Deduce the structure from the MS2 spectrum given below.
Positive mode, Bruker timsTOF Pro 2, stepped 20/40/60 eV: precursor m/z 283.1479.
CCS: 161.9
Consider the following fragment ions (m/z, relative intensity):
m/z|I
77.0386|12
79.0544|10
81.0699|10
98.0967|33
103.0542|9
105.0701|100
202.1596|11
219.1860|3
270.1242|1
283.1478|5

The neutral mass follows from [M+H]+ as 283.1479 - 1.0073 = 282.1406 Da.
Taking C14H22N2O2S from the 22 candidates at 10 ppm (+1.5 ppm error, RDBE 5).
Breaking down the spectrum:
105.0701 C8H9+, loss of C6H14N2O2S
103.0542 C8H7+, loss of C6H16N2O2S
98.0967 C6H12N+, loss of C8H11NO2S
81.0699 C6H9+, loss of C8H14N2O2S
79.0544 C6H7+, loss of C8H16N2O2S
77.0386 C6H5+, loss of C8H18N2O2S; phenyl
Bond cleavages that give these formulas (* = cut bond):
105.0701 *Cc1ccccc1C
103.0542 *Cc1ccccc1C
98.0967 *C1(CN)CCCC1
81.0699 *CC1(*)CCCC1
What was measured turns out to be Cc1ccccc1CS(=O)(=O)NC1(CN)CCCC1, i.e. C14H22N2O2S.
